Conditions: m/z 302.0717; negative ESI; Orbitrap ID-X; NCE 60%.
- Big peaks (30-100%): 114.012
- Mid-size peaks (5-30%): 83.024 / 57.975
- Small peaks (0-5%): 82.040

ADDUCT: [M-H]-
FORMULA: C13H13N5O2S
FRAGMENTS: 83.024 C3H3N2O-
SMILES: CC(=O)Nc1nnc(CC(=O)NN=Cc2ccccc2)s1
